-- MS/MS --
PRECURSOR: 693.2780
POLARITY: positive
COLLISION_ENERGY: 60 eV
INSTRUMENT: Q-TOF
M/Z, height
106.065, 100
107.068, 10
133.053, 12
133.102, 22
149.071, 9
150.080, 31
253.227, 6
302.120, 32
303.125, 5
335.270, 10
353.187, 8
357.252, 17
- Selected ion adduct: [2M+H]+
- Determine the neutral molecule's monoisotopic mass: 346.1351
- Best-fit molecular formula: C18H22N2O3S
- Which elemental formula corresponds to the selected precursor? C36H45N4O6S2+
- Putative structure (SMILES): CCc1cccc(CC)c1S(=O)(=O)Nc1ccc(CC(N)=O)cc1
- Title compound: 2-[4-(2,6-diethylbenzenesulfonamido)phenyl]acetamide
